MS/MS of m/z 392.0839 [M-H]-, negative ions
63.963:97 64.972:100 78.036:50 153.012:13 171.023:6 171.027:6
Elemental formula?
C18H20ClN3O3S
Which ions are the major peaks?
78.036 C5H4N-; 64.972 HO2S-; 63.963 O2S-
Does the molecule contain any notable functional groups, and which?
amide, sulfonamide, benzene ring, pyridine, piperidine, aryl chloride
Can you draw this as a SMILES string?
O=C(c1cccc(Cl)c1)N1CCCC(S(=O)(=O)NCc2cccnc2)C1
Compound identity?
1-(3-chlorobenzoyl)-N-[(pyridin-3-yl)methyl]piperidine-3-sulfonamide
MS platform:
Bruker timsTOF Pro 2
Which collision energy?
60 eV
Collision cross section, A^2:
189.3
